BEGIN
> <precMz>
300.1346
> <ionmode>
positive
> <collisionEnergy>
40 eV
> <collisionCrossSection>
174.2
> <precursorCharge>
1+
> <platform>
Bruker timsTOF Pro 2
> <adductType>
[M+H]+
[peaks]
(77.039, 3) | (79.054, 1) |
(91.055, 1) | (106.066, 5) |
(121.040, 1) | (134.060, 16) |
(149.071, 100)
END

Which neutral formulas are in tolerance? C16H17N3O3 (+1.1 ppm), C14H19F2N3S (+1.8 ppm), C12H21F3NO2P (+3.8 ppm), C11H26ClN3S2 (+5.5 ppm); 31 CHNOPSFCl formulas within 10 ppm
Molecular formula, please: C16H17N3O3
Peak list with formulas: 149.071 C8H9N2O+; 134.060 C8H8NO+; 106.066 C7H8N+
List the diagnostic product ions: 77.039 = phenyl
Putative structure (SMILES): Cc1cc(C(=O)O)ccc1NC(=O)c1n[nH]c2c1CCCC2
